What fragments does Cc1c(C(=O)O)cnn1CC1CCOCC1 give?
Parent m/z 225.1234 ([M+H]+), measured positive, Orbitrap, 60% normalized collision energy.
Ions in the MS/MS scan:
strong (>30%): 41.0384 [C3H5+] 43.0177 [C2H3O+] 53.0383 [C4H5+] 55.0540 [C4H7+] 69.0695 [C5H9+] 79.0538 [C6H7+] 81.0695 [C6H9+]
medium (5-30%): 42.0337 43.0540 [C3H7+] 45.0333 [C2H5O+] 56.0492 57.0332 [C3H5O+] 65.0382 [C5H5+] 66.0335 [C4H4N+] 83.0600 [C4H7N2+] 95.0488 99.0800 [C6H11O+] 109.0392 [C5H5N2O+] 127.0499 [C5H7N2O2+] 139.0499 [C6H7N2O2+]
